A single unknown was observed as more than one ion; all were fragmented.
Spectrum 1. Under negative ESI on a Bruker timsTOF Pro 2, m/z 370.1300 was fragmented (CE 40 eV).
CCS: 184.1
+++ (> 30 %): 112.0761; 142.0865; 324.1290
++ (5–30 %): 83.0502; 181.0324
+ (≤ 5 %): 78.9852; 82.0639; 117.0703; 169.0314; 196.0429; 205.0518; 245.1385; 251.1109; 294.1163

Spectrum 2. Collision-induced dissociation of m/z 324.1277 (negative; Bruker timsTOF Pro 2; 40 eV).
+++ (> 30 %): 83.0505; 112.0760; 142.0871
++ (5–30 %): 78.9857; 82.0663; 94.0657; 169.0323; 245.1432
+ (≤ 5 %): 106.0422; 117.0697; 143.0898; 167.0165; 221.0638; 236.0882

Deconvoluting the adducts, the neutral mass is 325.1318 from 370.1300 as [M+HCOO]-; 325.1350 from 324.1277 as [M-H]-.
Formula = C16H23NO4S
Fragments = from the [M-H]- precursor, 142.0871 C7H12NO2-; 112.0760 C6H10NO-; 83.0505 C5H7O-; 82.0663 C5H8N-; 78.9857 CH3O2S-
Smiles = Cc1ccc(CNC(=O)C2(C(C)C)COC2)cc1S(C)(=O)=O
